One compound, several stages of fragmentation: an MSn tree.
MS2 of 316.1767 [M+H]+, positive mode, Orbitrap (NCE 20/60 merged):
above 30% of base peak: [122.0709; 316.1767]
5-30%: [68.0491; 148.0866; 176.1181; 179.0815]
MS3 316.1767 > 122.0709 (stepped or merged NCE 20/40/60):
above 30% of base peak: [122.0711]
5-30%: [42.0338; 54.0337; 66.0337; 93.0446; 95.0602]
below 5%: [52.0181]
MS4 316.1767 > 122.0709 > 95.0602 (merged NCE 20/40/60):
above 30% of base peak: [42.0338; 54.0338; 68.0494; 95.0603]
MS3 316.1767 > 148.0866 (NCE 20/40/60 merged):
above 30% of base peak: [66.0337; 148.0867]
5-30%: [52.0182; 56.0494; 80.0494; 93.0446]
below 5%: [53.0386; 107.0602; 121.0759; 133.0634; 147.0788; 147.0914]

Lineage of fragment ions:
C16H22N5O2+ -(C10H14N2O2)-> C6H8N3+ -(CHN)-> C5H7N2+
C16H22N5O2+ -(C8H12N2O2)-> C8H10N3+
FORMULA: C16H21N5O2
SMILES: Cc1cc(N2CCC(N3CC(=O)N(C4CC4)C3=O)CC2)ncn1
NAME: 3-cyclopropyl-1-[1-(6-methylpyrimidin-4-yl)piperidin-4-yl]imidazolidine-2,4-dione
